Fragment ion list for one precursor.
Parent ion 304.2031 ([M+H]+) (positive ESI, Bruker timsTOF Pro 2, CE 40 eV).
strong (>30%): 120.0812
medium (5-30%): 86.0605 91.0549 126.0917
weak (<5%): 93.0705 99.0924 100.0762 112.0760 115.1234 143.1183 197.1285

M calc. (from [M+H]+): 304.2031 - 1.0073 = 303.1958 Da
At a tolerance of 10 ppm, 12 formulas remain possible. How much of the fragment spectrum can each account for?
C10H25N9S +1.5 ppm, 72%
C17H25N3O2 +3.8 ppm, 97%
C12H23F2N7 -8.2 ppm, 72%
C10H22FN9O +8.9 ppm, 97%
Candidate C17H25N3O2 preferred (+3.8 ppm, RDBE 7); candidates such as C10H22FN9O achieve the same coverage only with more heteroatom kinds.
Can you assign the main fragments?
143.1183 C7H15N2O+, loss of C10H11NO
126.0917 C7H12NO+, loss of C10H14N2O
120.0812 C8H10N+, loss of C9H16N2O2
115.1234 C6H15N2+, loss of C11H11NO2
100.0762 C5H10NO+, loss of C12H16N2O
91.0549 C7H7+, loss of C10H19N3O2
86.0605 C4H8NO+, loss of C13H18N2O
Verdict: Cc1ccccc1NCCC(=O)N1CCN(C)C(=O)C1(C)C (formula C17H25N3O2).
